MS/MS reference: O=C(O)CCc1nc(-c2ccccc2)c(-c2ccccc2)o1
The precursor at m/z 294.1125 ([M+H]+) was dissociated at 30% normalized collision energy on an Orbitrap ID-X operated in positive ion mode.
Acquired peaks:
picco 103.054 int. 1000, picco 276.103 int. 794 "C18H14NO2+", picco 234.092 int. 575 "C16H12NO+", picco 206.097 int. 307 "C15H12N+", picco 294.113 int. 125 "C18H16NO3+", picco 117.070 int. 78
